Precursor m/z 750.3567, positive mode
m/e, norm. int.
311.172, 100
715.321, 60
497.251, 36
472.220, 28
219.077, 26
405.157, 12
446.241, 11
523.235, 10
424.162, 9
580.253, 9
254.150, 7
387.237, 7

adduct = [M+NH4]+
neutral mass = 732.3231
formula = C36H44N8O9
class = Organic acids and derivatives > Carboxylic acids and derivatives > Amino acids, peptides, and analogues
smiles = CC(C)C1NC(=O)CNC(=O)C2CCCN2C(=O)C(Cc2c[nH]c3ccccc23)NC(=O)CNC(=O)C(C(O)c2ccc(O)cc2)NC(=O)CNC1=O
main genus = Aspergillus
instrument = Orbitrap ID-X
collision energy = NCE 20
